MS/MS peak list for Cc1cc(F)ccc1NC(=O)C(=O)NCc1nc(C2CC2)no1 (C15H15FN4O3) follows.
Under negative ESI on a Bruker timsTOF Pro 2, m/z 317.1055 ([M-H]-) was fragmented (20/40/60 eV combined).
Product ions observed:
moz=71.025 | i=12 / moz=99.020 | i=29 / moz=124.057 | i=100 / moz=126.010 | i=2 / moz=179.059 | i=3 / moz=207.057 | i=12 / moz=317.105 | i=55
Collision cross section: 180.3
